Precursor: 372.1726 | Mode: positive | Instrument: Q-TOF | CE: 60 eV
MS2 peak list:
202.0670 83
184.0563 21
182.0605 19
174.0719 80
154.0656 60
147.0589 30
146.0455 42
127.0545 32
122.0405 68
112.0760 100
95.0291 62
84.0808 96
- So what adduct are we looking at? [M+H]+
- Which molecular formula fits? C20H22FN3O3
- Elucidated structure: CC(=O)N1CCCC(C(=O)NCc2ccc(Oc3cccc(F)c3)nc2)C1
- Name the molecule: 1-acetyl-N-{[6-(3-fluorophenoxy)pyridin-3-yl]methyl}piperidine-3-carboxamide
